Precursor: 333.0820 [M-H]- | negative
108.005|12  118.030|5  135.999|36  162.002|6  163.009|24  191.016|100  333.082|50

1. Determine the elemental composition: C18H14N4OS
2. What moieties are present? phenol; thioether; benzene ring; pyridine
3. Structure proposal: Oc1ccccc1-c1nnc(SCc2ccc3ncccc3c2)[nH]1
4. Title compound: 2-(5-{[(quinolin-6-yl)methyl]sulfanyl}-4H-1,2,4-triazol-3-yl)phenol
5. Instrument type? Bruker timsTOF Pro 2
6. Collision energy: stepped 20/40/60 eV
7. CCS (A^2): 178.8
